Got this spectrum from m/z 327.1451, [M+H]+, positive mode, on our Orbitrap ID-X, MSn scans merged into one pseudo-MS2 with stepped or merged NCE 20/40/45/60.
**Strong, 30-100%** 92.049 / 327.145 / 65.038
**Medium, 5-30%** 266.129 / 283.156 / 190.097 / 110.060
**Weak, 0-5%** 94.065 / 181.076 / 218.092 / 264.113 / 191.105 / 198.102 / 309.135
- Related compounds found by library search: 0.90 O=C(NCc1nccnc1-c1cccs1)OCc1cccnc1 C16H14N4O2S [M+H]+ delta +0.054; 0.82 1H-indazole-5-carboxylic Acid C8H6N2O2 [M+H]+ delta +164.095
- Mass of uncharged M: 326.1379
- Formulas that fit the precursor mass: C17H18N4O3 (-0.2 ppm), C17H26O2S2 (+1.2 ppm), C12H18F4N4O2 (+3.8 ppm), C10H15FN10O2 (+4.5 ppm); 23 CHNOPSFCl formulas within 5 ppm
- Formula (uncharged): C17H18N4O3
- Which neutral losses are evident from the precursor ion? CO2 (carbon dioxide) to 283.156
- Identify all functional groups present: lactam; carbamate; pyridine
- Canonical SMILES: O=C(NCc1ccnc(N2CCCC2=O)c1)OCc1cccnc1
